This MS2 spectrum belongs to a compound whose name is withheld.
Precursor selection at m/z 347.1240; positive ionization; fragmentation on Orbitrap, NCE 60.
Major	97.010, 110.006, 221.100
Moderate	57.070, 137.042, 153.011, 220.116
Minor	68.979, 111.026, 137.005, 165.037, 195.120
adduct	[M+H]+
fragments	221.100 C13H17OS+; 153.011 C6H5N2OS+; 110.006 C5H4NS+; 97.010 C5H5S+; 57.070 C4H9+
formula	C18H22N2OS2
groups	amide, thiophene
smiles	CC(C)(C)C1CCc2c(C(=O)NN=Cc3cccs3)csc2C1
